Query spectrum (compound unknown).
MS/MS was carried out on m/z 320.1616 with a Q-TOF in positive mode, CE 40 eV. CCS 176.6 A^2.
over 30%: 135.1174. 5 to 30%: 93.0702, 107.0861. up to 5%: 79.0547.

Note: [M+H]+ assumed; M = 320.1616 - 1.0073 = 319.1543 Da.
Taking C16H21N3O4 from the 32 candidates at 10 ppm (+3.5 ppm error, RDBE 8).
With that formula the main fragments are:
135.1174 C10H15+, loss of C6H7N3O4
107.0861 C8H11+, loss of C8H11N3O4
93.0702 C7H9+, loss of C9H13N3O4
79.0547 C6H7+, loss of C10H15N3O4
Substructure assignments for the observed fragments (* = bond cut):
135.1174 *C1C2CC3CC(C2)CC1C3
Compound: O(C)c1c(C(=O)NC2C3CC4CC(C3)CC2C4)[nH]c(=O)[nH]c1=O; Formula: C16H21N3O4
